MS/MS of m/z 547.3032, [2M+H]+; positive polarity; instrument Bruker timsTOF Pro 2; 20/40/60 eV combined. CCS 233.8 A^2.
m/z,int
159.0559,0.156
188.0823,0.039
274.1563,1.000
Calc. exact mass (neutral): 273.1477. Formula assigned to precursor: C30H39N6O4+. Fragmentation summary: 274.1563 C15H20N3O2+; 188.0823 C10H10N3O+; 159.0559 C9H7N2O+. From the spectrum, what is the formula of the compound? C15H19N3O2. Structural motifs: amide; alcohol; benzene ring; imidazole. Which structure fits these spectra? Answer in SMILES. Cn1cnc2cc(C(=O)N3CC(C(C)(C)O)C3)ccc21.
